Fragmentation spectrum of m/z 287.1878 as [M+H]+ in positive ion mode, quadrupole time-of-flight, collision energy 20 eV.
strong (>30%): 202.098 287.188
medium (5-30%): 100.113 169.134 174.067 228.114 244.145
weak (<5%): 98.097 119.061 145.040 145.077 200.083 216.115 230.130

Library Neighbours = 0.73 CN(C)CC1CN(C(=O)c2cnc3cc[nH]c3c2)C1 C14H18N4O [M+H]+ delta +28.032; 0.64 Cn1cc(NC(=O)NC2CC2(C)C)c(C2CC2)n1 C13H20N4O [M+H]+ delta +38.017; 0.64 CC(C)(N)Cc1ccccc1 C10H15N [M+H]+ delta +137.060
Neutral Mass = 286.1794
Candidate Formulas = C10H24F2N4O3 (-3.9 ppm), C16H22N4O (+4.1 ppm), C11H22F4N4 (+8.6 ppm); 11 CHNOPSFCl formulas within 10 ppm
Formula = C16H22N4O
Precursor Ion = C16H23N4O+
Rdbe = 8
Name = 2-(4-propyl-1,4-diazepane-1-carbonyl)-1H-1,3-benzodiazole
Smiles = CCCN1CCCN(C(=O)c2nc3ccccc3[nH]2)CC1
